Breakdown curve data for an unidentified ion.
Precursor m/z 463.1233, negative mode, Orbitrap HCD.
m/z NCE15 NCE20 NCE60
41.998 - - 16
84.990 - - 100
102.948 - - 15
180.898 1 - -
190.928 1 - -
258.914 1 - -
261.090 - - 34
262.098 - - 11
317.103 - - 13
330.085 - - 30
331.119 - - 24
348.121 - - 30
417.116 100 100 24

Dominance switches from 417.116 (C20H16F3N4O3-) to 84.990 (CF3O-) across the collision energy range.
{"adduct": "[M+HCOO]-", "fragments": "417.116 C20H16F3N4O3-; 331.119 C17H14F3N4-; 262.098 C16H12N3O-; 84.990 CF3O-; 41.998 CNO-", "formula": "C20H17F3N4O3", "class": "Pyrimidines and pyrimidine derivatives", "smiles": "c1(C(=O)NCCO)cccc(-c2cc(Nc3ccc(OC(F)(F)F)cc3)ncn2)c1", "name": "GNF-5"}
